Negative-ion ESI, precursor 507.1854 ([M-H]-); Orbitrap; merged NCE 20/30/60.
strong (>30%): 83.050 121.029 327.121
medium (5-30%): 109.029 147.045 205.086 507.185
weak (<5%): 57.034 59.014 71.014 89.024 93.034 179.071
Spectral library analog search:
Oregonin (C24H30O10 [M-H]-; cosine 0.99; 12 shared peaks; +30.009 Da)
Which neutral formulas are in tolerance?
C24H35F3O4S2 (-0.4 ppm), C24H33ClF4N2OS (-2.3 ppm), C27H30Cl2N6 (+3.5 ppm), C25H32O11 (-3.5 ppm); 191 CHNOPSFCl formulas within 5 ppm
What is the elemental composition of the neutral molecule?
C25H32O11
Fragmentation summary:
327.121 C19H19O5-, 121.029 C7H5O2-, 83.050 C5H7O-
Motif-indicating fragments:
59.014 = acetate or sugar cross-ring ion
What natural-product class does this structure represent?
Shikimates and Phenylpropanoids / Diarylheptanoids
Does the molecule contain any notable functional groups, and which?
ketone; phenol; alcohol; glycoside; benzene ring
Structure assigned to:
Hirsutanonol5-O-glucoside
Structural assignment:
O=C(CCc1ccc(O)c(O)c1)CC(CCc1ccc(O)c(O)c1)OC1OC(CO)C(O)C(O)C1O
Where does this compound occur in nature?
Alnus serrulatoides, Alnus japonica and 3 more
